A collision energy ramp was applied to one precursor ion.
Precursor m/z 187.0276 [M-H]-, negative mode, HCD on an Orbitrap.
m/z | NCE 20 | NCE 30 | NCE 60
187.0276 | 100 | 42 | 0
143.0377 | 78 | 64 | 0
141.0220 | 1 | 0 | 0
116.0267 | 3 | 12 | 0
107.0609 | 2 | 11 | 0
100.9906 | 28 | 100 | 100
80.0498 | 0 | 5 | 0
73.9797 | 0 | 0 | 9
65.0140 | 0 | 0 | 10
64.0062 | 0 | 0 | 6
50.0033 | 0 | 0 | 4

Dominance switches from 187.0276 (C7H8ClN2O2-) to 100.9906 (C3H2ClN2-) across the collision energy range.
{"fragments": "143.0377 C6H8ClN2-, 107.0609 C6H7N2-, 100.9906 C3H2ClN2-", "formula": "C7H9ClN2O2", "smiles": "CCC(C(=O)O)n1cc(Cl)cn1"}
